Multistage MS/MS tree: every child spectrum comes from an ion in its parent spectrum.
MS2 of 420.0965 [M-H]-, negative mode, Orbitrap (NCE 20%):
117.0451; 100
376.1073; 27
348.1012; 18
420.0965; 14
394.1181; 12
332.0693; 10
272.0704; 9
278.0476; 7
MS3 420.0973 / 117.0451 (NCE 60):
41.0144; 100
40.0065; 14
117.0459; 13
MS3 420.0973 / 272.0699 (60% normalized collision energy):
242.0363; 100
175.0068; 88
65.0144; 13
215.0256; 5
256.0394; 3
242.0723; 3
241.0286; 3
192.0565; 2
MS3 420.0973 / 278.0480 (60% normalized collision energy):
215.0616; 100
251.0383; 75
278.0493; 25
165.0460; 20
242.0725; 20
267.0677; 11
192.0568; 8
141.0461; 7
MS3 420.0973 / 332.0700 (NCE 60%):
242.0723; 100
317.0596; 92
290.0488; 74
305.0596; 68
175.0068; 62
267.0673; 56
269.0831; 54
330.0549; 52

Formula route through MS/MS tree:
C20H15ClN7O2-, minus C6H9ClO2 gives C14H6N7-
C20H15ClN7O2-, minus C3H11ClN2O2 gives C17H4N5-
Formula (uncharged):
C20H16ClN7O2
What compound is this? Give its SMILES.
CN(CC(=O)O)c1ncc(-c2nnnn2-c2ccccc2)c(-c2ccc(Cl)cc2)n1
